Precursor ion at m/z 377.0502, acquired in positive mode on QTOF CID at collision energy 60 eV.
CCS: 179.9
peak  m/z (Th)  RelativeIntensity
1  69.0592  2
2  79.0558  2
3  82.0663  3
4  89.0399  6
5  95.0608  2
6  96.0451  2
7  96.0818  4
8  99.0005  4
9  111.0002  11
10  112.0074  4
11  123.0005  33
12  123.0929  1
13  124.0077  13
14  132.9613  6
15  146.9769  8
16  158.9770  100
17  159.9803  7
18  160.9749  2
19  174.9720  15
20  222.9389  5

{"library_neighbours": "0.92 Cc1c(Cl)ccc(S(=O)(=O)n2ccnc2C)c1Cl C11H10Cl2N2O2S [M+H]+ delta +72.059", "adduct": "[M+H]+", "formula": "C15H18Cl2N2O3S", "smiles": "Cc1ccc(Cl)c(S(=O)(=O)N2CC(NC(=O)C3CCC3)C2)c1Cl"}
